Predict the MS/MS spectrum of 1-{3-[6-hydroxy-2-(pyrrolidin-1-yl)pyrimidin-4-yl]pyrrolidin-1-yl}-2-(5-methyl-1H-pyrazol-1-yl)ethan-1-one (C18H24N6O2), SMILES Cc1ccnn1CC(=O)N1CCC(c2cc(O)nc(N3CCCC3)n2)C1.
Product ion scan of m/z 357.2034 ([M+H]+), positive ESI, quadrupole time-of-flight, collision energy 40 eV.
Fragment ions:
95.061, 91 "C5H7N2+"
97.077, 9 "C5H9N2+"
114.104, 8
122.061, 26
123.056, 24 "C6H7N2O+"
140.083, 9 "C6H10N3O+"
152.083, 13 "C7H10N3O+"
204.114, 45 "C11H14N3O+"
206.130, 100 "C11H16N3O+"
218.130, 89 "C12H16N3O+"
233.140, 7 "C12H17N4O+"
235.156, 91 "C12H19N4O+"
246.123, 9 "C13H16N3O2+"
247.155, 11 "C13H19N4O+"
263.152, 9
357.204, 19 "C18H25N6O2+"
CCS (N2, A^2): 176.9
